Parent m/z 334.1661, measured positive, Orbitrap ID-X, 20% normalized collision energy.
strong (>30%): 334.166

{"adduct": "[M+H]+", "formula": "C19H19N5O", "precursor_ion": "C19H20N5O+"}
